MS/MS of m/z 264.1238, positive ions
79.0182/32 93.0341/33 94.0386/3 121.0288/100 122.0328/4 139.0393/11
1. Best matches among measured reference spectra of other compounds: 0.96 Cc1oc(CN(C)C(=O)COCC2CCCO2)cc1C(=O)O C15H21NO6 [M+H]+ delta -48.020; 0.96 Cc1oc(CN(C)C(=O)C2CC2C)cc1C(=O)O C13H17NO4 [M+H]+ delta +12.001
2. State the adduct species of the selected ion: [M+H]+
3. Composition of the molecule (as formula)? C14H17NO4
4. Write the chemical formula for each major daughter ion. 139.0393 C7H7O3+, 121.0288 C7H5O2+, 93.0341 C6H5O+, 79.0182 C5H3O+
5. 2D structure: Cc1oc(CN(C)C(=O)C2CC=CC2)cc1C(=O)O
6. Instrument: Bruker timsTOF Pro 2
7. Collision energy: 60 eV
